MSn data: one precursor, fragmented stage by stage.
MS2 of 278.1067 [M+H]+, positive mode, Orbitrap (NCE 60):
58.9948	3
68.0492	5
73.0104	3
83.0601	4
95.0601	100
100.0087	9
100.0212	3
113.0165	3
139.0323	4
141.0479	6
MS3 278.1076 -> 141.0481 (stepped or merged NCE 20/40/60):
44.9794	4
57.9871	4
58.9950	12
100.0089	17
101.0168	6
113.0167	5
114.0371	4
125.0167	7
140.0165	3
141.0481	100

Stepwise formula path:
C12H16N5OS+ -(C6H7N3O)-> C6H9N2S+
{"formula": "C12H15N5OS", "smiles": "Cn1nccc1CNC(=O)c1cnc(NC2CC2)s1"}
